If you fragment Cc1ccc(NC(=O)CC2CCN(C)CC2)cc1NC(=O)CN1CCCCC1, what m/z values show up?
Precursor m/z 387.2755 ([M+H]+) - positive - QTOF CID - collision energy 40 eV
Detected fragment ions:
#m/e | Height | assignment
70.065 | 2 | C4H8N+
83.049 | 3 | C5H7O+
96.081 | 26 | C6H10N+
98.096 | 100 | C6H12N+
140.108 | 65 | C8H14NO+
248.175 | 3 | C14H22N3O+
387.274 | 7 | C22H35N4O2+
CCS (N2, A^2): 198.5
